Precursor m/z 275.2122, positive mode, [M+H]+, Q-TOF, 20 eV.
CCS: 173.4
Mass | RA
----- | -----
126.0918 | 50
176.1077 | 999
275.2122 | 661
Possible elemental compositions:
C17H26N2O (+1.5 ppm), C16H31ClO (-5.2 ppm), C10H23FN8 (+7.1 ppm); 5 CHNOPSFCl formulas within 10 ppm
What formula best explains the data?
C17H26N2O
Predicted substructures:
amide; aniline nitrogen; benzene ring; piperidine
Identify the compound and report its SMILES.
CC(C)CNc1ccc(C(=O)N2CCCCC2C)cc1
